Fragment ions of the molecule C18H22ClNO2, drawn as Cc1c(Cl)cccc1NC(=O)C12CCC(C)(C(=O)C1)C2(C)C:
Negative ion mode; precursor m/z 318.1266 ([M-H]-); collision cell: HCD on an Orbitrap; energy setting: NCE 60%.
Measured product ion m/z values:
109.0652 : 5 C7H9O-
111.0808 : 3 C7H11O-
123.0807 : 2 C8H11O-
140.0264 : 100 C7H7ClN-
149.0963 : 13 C10H13O-
151.1119 : 40 C10H15O-
300.1150 : 4 C18H19ClNO-
318.1255 : 19 C18H21ClNO2-
